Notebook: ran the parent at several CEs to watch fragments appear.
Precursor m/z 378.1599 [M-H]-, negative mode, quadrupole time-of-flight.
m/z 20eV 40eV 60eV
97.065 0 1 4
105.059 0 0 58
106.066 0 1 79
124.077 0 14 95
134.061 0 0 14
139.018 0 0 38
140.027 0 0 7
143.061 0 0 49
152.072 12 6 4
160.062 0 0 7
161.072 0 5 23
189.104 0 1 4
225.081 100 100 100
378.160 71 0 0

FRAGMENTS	225.081 C11H14ClN2O-; 161.072 C9H9N2O-; 152.072 C8H10NO2-; 143.061 C9H7N2-; 134.061 C8H8NO-; 124.077 C7H10NO-; 106.066 C7H8N-; 105.059 C7H7N-
FORMULA	C19H26ClN3O3
SMILES	Clc1ccc(NC(=O)CCCNC(=O)C2CC2)cc1CN1CCOCC1
